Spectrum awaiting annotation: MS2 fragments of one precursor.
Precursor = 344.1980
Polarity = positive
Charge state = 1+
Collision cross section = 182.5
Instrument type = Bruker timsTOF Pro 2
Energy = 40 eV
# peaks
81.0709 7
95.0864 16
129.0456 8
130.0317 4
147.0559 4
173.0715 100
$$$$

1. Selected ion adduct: [M+H]+
2. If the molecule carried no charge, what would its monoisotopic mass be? 343.1896
3. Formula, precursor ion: C19H26N3O3+
4. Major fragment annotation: 173.0715 C10H9N2O+; 147.0559 C8H7N2O+; 129.0456 C8H5N2+; 95.0864 C7H11+; 81.0709 C6H9+
5. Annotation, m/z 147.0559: C8H7N2O+
6. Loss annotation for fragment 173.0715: C9H17NO2
7. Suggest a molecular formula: C19H25N3O3
8. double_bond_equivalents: 9
9. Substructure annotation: ester; methoxy; secondary amine; benzene ring; pyrimidine
10. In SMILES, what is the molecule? O=c1c2ccccc2ncn1CCNC1(CC(=O)OC)CCCCC1
